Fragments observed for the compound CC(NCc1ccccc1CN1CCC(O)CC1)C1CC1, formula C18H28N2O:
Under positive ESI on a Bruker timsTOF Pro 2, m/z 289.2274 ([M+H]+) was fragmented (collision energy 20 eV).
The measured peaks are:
120.081 0.11 [C8H10N+]; 188.144 0.16 [C13H18N+]; 204.139 1.00 [C13H18NO+]; 221.165 0.03 [C13H21N2O+]; 289.228 0.51 [C18H29N2O+]
Ion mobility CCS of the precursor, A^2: 169.1
